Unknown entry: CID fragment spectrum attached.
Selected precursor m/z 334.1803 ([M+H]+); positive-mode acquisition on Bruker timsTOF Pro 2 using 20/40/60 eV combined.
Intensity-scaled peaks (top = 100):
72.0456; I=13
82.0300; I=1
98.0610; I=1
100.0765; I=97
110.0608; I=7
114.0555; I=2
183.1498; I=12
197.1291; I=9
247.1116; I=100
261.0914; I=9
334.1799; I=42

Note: [M+H]+ assumed; M = 334.1803 - 1.0073 = 333.1730 Da.
Accurate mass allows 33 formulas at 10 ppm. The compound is C14H27N3O4S (+2.4 ppm, 3 rings plus double bonds).
What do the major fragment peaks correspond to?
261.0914 C10H17N2O4S+, loss of diethylamine (C4H11N)
247.1116 C10H19N2O3S+, loss of morpholine (C4H9NO)
183.1498 C10H19N2O+, loss of C4H9NO3S
100.0765 C5H10NO+, loss of C9H18N2O3S
72.0456 C3H6NO+, loss of C11H22N2O3S
Annotated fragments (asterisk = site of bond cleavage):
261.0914 *C(=O)N1CCCC(S(=O)(=O)N2CCOCC2)C1
247.1116 *S(=O)(=O)C1CCCN(C(=O)N(CC)CC)C1
183.1498 *C1CCCN(C(=O)N(CC)CC)C1
100.0765 *C(=O)N(CC)CC
Record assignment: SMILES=CCN(CC)C(=O)N1CCCC(S(=O)(=O)N2CCOCC2)C1; formula=C14H27N3O4S
